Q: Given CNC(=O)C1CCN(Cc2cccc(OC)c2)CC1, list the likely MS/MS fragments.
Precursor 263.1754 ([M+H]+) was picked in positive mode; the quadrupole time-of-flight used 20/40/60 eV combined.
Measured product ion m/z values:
65.0392:4 77.0389:12 78.0467:12 91.0546:40 106.0417:5 121.0654:100 232.1339:53 263.1759:55
CCS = 162.1
